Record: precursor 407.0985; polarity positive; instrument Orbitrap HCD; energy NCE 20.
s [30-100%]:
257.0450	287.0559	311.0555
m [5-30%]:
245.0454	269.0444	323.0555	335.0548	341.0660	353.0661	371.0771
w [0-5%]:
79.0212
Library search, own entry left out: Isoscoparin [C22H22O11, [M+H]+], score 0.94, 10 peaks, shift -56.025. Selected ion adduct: [M+H]+. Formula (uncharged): C19H18O10. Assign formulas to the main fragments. 311.0555 C17H11O6+, 287.0559 C15H11O6+, 257.0450 C14H9O5+. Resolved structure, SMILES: OC1C(O)C(CO)OC(c2c(O)cc(O)c3c(=O)c4cc(O)ccc4oc23)C1O. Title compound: Lancerin.
